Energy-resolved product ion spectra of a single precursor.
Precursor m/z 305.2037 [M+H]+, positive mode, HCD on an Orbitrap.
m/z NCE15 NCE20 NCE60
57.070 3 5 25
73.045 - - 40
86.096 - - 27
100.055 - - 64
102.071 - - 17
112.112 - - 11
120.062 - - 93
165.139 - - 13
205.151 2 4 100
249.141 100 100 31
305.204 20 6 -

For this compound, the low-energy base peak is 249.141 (C11H19F2N2O2+) and the high-energy base peak is 205.151 (C10H19F2N2+).
{"fragments": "249.141 C11H19F2N2O2+, 205.151 C10H19F2N2+, 165.139 C10H17N2+, 120.062 C5H8F2N+, 112.112 C7H14N+, 102.071 C5H9FN+, 100.055 C5H7FN+, 86.096 C5H12N+", "formula": "C15H26F2N2O2", "smiles": "CC(C)(C)OC(=O)N1CCC(N2CCCCC2)C(F)(F)C1"}
